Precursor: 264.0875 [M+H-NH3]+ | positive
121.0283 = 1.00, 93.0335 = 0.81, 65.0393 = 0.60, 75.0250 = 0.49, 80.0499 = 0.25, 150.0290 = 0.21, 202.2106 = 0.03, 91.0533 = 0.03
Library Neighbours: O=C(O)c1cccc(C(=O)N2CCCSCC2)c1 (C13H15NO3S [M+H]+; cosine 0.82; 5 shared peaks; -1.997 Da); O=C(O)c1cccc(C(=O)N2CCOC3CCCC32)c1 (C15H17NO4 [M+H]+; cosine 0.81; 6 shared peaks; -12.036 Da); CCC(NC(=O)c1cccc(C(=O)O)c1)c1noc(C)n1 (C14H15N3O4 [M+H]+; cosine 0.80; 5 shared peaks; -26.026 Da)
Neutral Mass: 280.1059
Formula: C13H16N2O5
Groups: carboxylic acid; amide; methoxy; benzene ring
Smiles: COCC(C)(NC(=O)c1ccc(C(=O)O)cc1)C(N)=O
Name: 4-[(1-carbamoyl-2-methoxy-1-methylethyl)carbamoyl]benzoic acid
Instrument: Bruker timsTOF Pro 2
Collision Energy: 60 eV
Ccs: 166.0
